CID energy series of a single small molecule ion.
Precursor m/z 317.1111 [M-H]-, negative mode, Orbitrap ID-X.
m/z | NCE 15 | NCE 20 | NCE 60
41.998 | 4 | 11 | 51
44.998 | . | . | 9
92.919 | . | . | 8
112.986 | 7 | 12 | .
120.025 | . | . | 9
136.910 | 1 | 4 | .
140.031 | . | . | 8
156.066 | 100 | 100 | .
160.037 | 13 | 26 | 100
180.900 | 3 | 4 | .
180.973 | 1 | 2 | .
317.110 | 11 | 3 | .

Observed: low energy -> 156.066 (C7H10NO3-) base peak; high energy -> 160.037 (C7H5F3N-) base peak.
Fragments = 160.037 C7H5F3N-; 156.066 C7H10NO3-; 41.998 CNO-
Formula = C14H17F3N2O3
Smiles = O=C(NCC1(O)CCOCC1)Nc1ccccc1C(F)(F)F
